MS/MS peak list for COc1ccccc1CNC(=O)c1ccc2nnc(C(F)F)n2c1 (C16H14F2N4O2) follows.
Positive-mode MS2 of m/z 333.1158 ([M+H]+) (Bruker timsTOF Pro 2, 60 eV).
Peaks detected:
strong (>30%): 169.0450 91.0543 [C7H7+]
medium (5-30%): 168.0367 [C7H4F2N3+] 150.0463 [C7H5FN3+] 146.0539 128.0309 122.0599 [C7H8NO+] 95.0496 [C6H7O+] 93.0452 79.0289 78.0340 77.0386 [C6H5+]
weak (<5%): 198.0478 [C8H6F2N3O+] 142.0313 126.0461 121.0527 93.0703 [C7H9+] 65.0384 [C5H5+]
Ion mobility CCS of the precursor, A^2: 179.1
